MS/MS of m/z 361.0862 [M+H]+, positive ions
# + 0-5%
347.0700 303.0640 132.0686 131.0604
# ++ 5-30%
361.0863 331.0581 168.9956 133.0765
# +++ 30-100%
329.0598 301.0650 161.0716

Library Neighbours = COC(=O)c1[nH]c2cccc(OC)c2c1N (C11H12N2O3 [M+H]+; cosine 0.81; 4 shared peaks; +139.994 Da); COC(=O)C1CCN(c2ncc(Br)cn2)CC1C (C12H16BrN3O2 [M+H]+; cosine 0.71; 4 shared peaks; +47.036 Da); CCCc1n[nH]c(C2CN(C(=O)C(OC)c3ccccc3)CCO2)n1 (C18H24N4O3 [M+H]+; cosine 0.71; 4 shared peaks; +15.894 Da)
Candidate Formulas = C17H22ClFOS2 (+1.3 ppm), C17H16N2O5S (+2.6 ppm), C13H20F3O4PS (+4.8 ppm), C14H14F2N2O7 (+5.6 ppm); 134 CHNOPSFCl formulas within 10 ppm
Formula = C17H16N2O5S
Precursor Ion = C17H17N2O5S+
Smiles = COC(=O)c1cccc(S(=O)(=O)N2CC(=O)N(C)c3ccccc32)c1
Instrument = Bruker timsTOF Pro 2
Collision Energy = 20 eV
Ccs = 168.7
